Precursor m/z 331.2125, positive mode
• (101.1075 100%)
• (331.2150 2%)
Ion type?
[M+H]+
Possible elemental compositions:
C18H26N4O2 (-1.1 ppm), C10H28ClFN8O (-1.9 ppm), C15H27FN4O3 (-4.5 ppm); 12 CHNOPSFCl formulas within 5 ppm
Which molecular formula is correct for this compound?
C18H26N4O2
Which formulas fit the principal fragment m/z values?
101.1075 C5H13N2+
What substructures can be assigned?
lactam, tertiary amine, urea, benzene ring, piperazine
Assigned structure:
CN1CCN(C(=O)NCC2CC(=O)N(Cc3ccccc3)C2)CC1
Instrument:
Orbitrap ID-X
Collision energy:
30% (normalized)
